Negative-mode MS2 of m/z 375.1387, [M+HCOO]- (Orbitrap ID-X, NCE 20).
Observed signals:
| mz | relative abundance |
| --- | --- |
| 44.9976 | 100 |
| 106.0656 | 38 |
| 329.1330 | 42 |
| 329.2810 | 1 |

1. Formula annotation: C18H22N2O2S
2. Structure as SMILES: Cc1ccccc1NC(=O)NCC1(c2cccs2)CCOCC1
